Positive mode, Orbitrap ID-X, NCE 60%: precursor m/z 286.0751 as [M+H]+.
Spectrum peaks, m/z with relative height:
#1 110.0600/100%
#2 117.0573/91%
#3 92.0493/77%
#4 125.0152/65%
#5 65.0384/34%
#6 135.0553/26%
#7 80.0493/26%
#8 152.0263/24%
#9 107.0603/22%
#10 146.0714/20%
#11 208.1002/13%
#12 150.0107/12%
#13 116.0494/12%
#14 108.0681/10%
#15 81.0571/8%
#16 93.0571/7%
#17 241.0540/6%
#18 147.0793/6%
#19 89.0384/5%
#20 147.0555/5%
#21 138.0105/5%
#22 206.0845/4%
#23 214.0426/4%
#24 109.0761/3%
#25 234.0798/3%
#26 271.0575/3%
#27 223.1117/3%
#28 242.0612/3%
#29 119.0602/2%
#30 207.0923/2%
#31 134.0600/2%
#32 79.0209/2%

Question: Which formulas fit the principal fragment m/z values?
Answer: 125.0152 C7H6Cl+, 117.0573 C8H7N+, 92.0493 C6H6N+
Question: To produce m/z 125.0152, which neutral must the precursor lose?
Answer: C8H7N3O
Question: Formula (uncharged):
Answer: C15H12ClN3O
Question: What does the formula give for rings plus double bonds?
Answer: 11
Question: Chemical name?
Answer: SIRT7 inhibitor 97491
Question: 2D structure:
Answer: Nc1cccc(Nc2ncc(-c3ccc(Cl)cc3)o2)c1
